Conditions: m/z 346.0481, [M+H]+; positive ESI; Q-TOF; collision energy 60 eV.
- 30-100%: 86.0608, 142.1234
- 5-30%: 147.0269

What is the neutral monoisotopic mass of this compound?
345.0398
State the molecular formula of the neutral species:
C14H20BrNO2S
Precursor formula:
C14H21BrNO2S+
Major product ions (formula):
147.0269 C9H7S+, 142.1234 C8H16NO+, 86.0608 C4H8NO+
What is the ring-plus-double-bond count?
5
What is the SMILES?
CC(C)CNC(=O)CCCS(=O)c1ccc(Br)cc1
